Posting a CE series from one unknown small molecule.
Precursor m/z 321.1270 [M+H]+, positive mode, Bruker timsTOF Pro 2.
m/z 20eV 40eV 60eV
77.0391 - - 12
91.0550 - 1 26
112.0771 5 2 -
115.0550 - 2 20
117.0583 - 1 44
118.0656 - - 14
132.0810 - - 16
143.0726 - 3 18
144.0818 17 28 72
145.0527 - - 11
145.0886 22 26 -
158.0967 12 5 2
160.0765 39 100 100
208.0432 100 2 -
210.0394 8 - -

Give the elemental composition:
C16H20N2O3S
Top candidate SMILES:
Cc1c(S(=O)(=O)N2CCOCC23CC3)c2ccccc2n1C
